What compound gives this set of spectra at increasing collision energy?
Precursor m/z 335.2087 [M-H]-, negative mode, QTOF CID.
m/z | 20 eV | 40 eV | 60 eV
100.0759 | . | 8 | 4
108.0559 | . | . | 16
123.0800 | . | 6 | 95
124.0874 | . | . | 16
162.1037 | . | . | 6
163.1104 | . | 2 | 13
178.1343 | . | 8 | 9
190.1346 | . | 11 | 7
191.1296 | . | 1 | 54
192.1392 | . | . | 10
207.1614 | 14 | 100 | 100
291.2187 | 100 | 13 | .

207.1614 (C11H19N4-) becomes the base peak at high energy, while 291.2187 (C16H27N4O-) holds that role at low energy.
1. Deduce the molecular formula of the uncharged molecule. C17H28N4O3
2. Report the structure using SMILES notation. CC(C)c1nc(CC2CCN(C(=O)C(C(=O)O)C(C)C)CC2)n[nH]1
